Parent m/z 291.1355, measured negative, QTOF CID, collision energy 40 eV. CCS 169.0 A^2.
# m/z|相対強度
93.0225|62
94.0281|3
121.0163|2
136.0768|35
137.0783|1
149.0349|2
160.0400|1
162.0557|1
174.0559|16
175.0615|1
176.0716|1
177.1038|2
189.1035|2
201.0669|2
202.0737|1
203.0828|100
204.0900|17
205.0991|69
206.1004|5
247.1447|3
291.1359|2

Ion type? [M-H]-. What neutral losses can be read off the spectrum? CO2 (carbon dioxide) to 247.1447, C4H8O2 (C4H8O2) to 203.0828. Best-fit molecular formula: C15H20N2O4. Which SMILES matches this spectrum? CC(C)Oc1cncc(C(=O)N2CCC(C(=O)O)CC2)c1.
